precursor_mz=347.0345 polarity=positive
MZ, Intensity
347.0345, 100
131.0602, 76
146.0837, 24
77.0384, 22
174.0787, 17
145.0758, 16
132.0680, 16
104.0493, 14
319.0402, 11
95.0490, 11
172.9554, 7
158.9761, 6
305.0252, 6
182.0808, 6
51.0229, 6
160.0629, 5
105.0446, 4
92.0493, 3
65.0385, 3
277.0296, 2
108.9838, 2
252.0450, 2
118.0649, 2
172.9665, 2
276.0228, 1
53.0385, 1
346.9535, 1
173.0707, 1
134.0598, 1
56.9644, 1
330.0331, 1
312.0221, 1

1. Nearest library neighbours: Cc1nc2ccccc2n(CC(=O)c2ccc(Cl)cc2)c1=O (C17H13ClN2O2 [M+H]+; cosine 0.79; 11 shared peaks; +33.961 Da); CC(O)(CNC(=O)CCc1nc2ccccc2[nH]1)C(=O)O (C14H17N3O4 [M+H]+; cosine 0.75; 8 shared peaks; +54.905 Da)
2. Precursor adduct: [M+H]+
3. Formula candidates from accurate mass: C17H12Cl2N2O2 (-1.0 ppm), C13H12F6S2 (-3.6 ppm), C13H13ClFN2O4P (-3.8 ppm), C17H7N4O3P (+4.8 ppm); 70 CHNOPSFCl formulas within 5 ppm
4. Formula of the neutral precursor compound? C17H12Cl2N2O2
5. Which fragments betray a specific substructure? 77.0384 = phenyl
6. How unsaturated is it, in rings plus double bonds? 12
7. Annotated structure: Cc1nc2ccccc2nc1OCC(=O)c1ccc(Cl)c(Cl)c1
8. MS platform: Orbitrap ID-X, MSn scans merged into one pseudo-MS2
9. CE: stepped or merged NCE 20/40/45/60
